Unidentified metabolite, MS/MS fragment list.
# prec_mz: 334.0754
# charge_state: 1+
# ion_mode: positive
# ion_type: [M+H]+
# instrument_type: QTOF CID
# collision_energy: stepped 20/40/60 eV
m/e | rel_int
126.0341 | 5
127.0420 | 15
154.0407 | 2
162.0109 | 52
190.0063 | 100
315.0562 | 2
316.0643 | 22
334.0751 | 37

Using [M+H]+, the arithmetic 334.0754 - 1.0073 gives 333.0681 Da for M.
Formula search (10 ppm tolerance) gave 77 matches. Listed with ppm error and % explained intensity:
C16H13ClFN3O2 +0.3 ppm, 88%
C15H13FN3O3P +0.8 ppm, 88%
C19H12ClN3O +3.7 ppm, 100%
In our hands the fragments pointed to C19H12ClN3O: +3.7 ppm, RDBE 15.
Going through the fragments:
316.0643 C19H11ClN3+, loss of water (H2O)
190.0063 C10H5ClNO+, loss of C9H8N2
162.0109 C9H5ClN+, loss of C10H8N2O
127.0420 C9H5N+, loss of C10H8ClN2O
126.0341 C9H4N+, loss of C10H9ClN2O
Verdict: O=C(Nc1cccc2cccnc12)c1cc(Cl)cc2cccnc12 (formula C19H12ClN3O).
